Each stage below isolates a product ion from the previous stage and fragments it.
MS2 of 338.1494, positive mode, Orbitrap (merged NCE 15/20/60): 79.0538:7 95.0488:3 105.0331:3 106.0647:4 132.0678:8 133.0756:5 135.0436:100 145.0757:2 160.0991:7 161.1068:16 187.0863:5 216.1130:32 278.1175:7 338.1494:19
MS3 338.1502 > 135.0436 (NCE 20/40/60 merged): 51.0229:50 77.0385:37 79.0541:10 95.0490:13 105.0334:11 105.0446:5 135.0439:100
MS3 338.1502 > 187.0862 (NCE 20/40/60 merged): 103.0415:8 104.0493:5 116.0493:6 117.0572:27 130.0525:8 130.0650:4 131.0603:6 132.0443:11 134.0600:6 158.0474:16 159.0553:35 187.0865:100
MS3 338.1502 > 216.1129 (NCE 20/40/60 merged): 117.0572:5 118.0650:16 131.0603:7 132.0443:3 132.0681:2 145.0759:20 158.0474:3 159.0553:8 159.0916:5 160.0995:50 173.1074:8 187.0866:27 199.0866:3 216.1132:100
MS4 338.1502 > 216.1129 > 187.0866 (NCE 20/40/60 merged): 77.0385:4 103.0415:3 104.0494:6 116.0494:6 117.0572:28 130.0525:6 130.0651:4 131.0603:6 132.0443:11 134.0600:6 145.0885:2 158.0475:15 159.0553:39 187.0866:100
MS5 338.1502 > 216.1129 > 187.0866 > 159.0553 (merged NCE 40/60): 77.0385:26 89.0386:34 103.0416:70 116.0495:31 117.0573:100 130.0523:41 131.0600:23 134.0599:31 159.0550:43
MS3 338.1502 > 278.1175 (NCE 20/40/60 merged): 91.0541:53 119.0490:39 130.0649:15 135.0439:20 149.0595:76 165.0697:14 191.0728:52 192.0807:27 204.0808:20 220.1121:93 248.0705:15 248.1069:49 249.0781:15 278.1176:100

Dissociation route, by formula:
C19H20N3O3+ -(C11H13N3O)-> C8H7O2+
C19H20N3O3+ -(C8H9NO2)-> C11H11N2O+
C19H20N3O3+ -(C7H6O2)-> C12H14N3O+ -(CH3N)-> C11H11N2O+ -(C2H4)-> C9H7N2O+
C19H20N3O3+ -(CH4N2O)-> C18H16NO2+
adduct	[M+H]+
formula	C19H19N3O3
smiles	CCn1cc(NC(=O)NCc2ccc3c(c2)OCO3)c2ccccc21
